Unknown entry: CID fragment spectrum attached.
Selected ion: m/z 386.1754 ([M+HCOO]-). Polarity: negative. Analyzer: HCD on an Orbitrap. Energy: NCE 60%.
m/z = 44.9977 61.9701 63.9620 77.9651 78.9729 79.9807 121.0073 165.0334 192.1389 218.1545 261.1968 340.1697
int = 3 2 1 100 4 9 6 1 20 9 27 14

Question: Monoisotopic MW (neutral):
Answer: 341.1773
Question: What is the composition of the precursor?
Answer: C17H28N3O5S-
Question: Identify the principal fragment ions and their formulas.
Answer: 340.1697 C16H26N3O3S-, 261.1968 C16H25N2O-, 218.1545 C14H20NO-, 192.1389 C12H18NO-, 121.0073 C2H5N2O2S-, 79.9807 H2NO2S-, 78.9729 HNO2S-, 77.9651 NO2S-
Question: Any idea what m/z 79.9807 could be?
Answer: H2NO2S-
Question: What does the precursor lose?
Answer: CH2O2 (formic acid from the adduct) to 340.1697
Question: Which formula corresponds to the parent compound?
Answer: C16H27N3O3S
Question: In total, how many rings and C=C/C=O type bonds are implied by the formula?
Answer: 5
Question: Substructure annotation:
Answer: amide, sulfonamide, piperazine
Question: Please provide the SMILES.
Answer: C1CN(C(=O)C23CC4CC(CC(C)(C4)C2)C3)CCN1S(N)(=O)=O
